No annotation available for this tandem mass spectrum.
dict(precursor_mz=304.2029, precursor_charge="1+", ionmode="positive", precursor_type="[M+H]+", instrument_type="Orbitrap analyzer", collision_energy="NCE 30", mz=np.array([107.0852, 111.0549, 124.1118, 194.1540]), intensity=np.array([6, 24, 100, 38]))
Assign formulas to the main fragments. 194.1540 C12H20NO+, 124.1118 C8H14N+, 111.0549 C5H7N2O+, 107.0852 C8H11+
State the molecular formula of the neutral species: C17H25N3O2
Sum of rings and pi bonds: 7
Chemical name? 1-(3a-{[(5-methylpyrimidin-2-yl)oxy]methyl}-octahydrocyclopenta[c]pyrrol-2-yl)-2-methylpropan-1-one
Which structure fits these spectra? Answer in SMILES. Cc1cnc(OCC23CCCC2CN(C(=O)C(C)C)C3)nc1
